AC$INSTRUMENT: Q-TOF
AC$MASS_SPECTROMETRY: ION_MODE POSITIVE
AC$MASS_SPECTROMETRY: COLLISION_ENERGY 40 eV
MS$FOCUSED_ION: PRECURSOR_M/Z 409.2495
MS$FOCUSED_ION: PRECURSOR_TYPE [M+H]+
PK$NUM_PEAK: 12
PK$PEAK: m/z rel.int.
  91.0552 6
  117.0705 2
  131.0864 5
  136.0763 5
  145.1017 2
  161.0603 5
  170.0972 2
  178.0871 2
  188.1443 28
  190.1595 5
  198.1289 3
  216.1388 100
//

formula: C25H32N2O3
smiles: CCC(c1ccccc1)C1CCCN1C(=O)CC(NC(C)=O)c1ccc(OC)cc1
